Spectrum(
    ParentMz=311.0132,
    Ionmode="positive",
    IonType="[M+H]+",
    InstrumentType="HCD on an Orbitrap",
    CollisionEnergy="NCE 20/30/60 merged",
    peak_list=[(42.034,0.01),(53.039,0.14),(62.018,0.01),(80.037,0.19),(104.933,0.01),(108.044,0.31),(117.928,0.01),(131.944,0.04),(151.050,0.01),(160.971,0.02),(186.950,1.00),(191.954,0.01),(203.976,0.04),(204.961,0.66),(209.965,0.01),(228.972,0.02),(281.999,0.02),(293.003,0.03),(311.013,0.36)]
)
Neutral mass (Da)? 310.0065
Ion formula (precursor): C11H12BrN4O2+
Fragment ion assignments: 203.976 C5H7BrN3O+; 186.950 C5H4BrN2O+; 108.044 C6H6NO+; 80.037 C4H4N2+; 53.039 C4H5+
Fragment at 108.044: C6H6NO+
Interpret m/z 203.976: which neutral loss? C6H5NO
Give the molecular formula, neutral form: C11H11BrN4O2
Hydrogen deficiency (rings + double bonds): 8
Substructures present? amide, furan, pyrazole, aryl bromide
Annotated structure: Cc1ccc(C=NNC(=O)c2c(Br)cnn2C)o1
Compound: 4-bromo-1-methyl-N'-[(5-methyl-2-furyl)methylene]-1H-pyrazole-5-carbohydrazide
